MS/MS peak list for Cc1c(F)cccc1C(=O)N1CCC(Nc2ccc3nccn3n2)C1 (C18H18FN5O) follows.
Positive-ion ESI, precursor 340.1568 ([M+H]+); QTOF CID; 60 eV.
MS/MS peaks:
78.0345,0.057  81.0451,0.058 [C4H5N2+]  83.0295,0.103  94.0402,0.066  96.0450,0.077 [C5H6NO+]  106.0530,0.056  108.0562,0.114  109.0454,1.000 [C7H6F+]  120.0562,0.119  135.0673,0.531  137.0402,0.653 [C8H6FO+]  161.0831,0.054
CCS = 182.2
